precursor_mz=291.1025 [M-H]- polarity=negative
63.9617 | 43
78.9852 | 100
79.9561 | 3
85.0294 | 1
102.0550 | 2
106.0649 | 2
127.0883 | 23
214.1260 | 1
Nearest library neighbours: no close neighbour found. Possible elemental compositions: C10H18FN4O3P (-1.0 ppm), C11H20N2O5S (+1.7 ppm), C13H17N4O2P (+3.0 ppm), C11H20F4O2S (-7.7 ppm), C15H12N6O (+8.6 ppm); 39 CHNOPSFCl formulas within 10 ppm. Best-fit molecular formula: C11H20N2O5S. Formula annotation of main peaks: 127.0883 C6H11N2O-; 78.9852 CH3O2S-; 63.9617 O2S-. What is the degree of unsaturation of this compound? 3. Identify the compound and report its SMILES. CC(CNC(=O)C1CCCCN1S(C)(=O)=O)C(=O)O. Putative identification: 3-[(1-methanesulfonylpiperidin-2-yl)formamido]-2-methylpropanoic acid. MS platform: Bruker timsTOF Pro 2. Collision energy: 60 eV. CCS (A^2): 164.4.
